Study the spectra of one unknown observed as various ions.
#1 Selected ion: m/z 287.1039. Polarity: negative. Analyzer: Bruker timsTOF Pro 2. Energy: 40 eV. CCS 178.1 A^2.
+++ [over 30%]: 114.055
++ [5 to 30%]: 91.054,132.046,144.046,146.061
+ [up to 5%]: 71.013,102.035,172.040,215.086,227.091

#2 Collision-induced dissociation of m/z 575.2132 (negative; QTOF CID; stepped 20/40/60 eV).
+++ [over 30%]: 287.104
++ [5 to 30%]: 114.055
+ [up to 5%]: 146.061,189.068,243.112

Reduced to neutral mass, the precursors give 288.1112 from 287.1039 as [M-H]-; 288.1102 from 575.2132 as [2M-H]-.
Top-ranked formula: C15H16N2O4. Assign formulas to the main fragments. from the [M-H]- precursor, 146.061 C9H8NO-, 144.046 C9H6NO-, 132.046 C8H6NO-, 114.055 C5H8NO2-, 91.054 C7H7-. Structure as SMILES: O=C(CN1Cc2ccccc2C1=O)NC1CC(C(=O)O)C1.
